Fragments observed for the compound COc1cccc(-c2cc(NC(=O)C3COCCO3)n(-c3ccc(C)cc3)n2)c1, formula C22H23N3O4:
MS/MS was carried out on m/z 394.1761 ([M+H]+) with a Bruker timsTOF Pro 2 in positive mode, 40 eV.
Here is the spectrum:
Minor | 87.045 [C4H7O2+], 107.074, 120.082, 132.070, 134.061, 171.093, 291.100
Moderate | 147.093 [C9H11N2+], 239.119, 263.113, 265.123, 304.146 [C19H18N3O+], 366.183 [C21H24N3O3+]
Major | 280.146 [C17H18N3O+], 306.125 [C18H16N3O2+], 394.178 [C22H24N3O4+]
CCS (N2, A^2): 202.0
